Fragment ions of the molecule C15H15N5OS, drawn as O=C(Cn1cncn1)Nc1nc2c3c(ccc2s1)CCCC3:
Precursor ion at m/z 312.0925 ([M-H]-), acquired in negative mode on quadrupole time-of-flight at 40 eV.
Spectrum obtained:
68.024 12 C2H2N3-
108.020 13 C4H2N3O-
181.053 8
182.060 11
188.053 10 C11H10NS-
202.033 39 C11H8NOS-
202.057 18 C11H10N2S-
203.064 60 C11H11N2S-
204.048 8
216.049 100 C12H10NOS-
242.076 7
285.082 12 C14H13N4OS-
CCS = 186.3
